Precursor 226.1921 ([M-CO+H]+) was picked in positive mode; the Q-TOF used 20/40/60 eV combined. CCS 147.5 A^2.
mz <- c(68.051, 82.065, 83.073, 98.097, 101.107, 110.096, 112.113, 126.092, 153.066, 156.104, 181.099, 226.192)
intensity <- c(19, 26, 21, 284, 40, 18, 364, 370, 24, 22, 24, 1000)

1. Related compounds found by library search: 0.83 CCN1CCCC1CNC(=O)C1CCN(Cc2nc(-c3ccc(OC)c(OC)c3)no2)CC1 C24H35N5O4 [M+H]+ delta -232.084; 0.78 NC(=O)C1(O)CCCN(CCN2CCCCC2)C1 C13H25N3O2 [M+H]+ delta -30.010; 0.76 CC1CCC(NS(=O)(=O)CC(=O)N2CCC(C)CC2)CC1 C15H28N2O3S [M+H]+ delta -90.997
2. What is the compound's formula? C13H23N3O2
3. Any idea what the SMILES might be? CN1CCN(C(=O)CC2(N)CCC2)C(C)(C)C1=O
